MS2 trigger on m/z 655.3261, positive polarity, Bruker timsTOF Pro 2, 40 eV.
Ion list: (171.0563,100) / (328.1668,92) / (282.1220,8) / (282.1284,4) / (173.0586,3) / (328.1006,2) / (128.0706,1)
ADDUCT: [2M+H]+
NEUTRAL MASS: 327.1583
FORMULA: C18H21N3O3
FRAGMENTS: 328.1668 C18H22N3O3+; 282.1220 C16H16N3O2+; 171.0563 C10H7N2O+
SMILES: c1cnn(-c2ccc(C(=O)N3CCCC(C(=O)OCC)C3)cc2)c1
